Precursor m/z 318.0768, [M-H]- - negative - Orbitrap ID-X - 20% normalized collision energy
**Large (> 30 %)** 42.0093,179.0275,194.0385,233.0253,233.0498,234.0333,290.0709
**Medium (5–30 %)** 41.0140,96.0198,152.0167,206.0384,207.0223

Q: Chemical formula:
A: C12H13N7O2S
Q: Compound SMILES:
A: n1nncn1-c1sc(C)c(C)c1C(=O)NCc1nc(C)no1
